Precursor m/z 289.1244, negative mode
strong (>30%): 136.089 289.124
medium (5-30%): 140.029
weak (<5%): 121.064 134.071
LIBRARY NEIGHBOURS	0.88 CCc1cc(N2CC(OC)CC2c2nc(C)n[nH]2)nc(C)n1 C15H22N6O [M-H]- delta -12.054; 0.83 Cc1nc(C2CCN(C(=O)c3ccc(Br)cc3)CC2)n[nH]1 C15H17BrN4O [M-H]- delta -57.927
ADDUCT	[M-H]-
NEUTRAL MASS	290.1314
CANDIDATE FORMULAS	C8H21F2N4O3P (-0.9 ppm), C13H18N6S (+1.1 ppm), C14H20F2O4 (-4.4 ppm); 26 CHNOPSFCl formulas within 10 ppm
FORMULA	C13H18N6S
RDBE	8
SMILES	Nc1cc(C2CCN(c3nc(C4CC4)ns3)CC2)n[nH]1
INSTRUMENT	Bruker timsTOF Pro 2
COLLISION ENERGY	20/40/60 eV combined
CCS	176.0
